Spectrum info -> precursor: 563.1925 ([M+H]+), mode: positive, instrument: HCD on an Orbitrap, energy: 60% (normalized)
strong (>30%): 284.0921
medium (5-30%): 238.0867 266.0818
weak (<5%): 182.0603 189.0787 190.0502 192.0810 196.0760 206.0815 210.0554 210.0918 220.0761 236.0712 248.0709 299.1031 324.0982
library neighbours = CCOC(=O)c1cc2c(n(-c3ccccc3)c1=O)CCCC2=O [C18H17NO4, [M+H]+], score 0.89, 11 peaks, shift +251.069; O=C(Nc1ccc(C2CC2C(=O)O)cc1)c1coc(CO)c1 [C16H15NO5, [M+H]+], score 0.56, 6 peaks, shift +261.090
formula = C32H26N4O6
smiles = COc1cc2nccc(Oc3ccc(NC(=O)c4cc5c(n(-c6ccccc6)c4=O)CCCC5=O)nc3)c2cc1OC
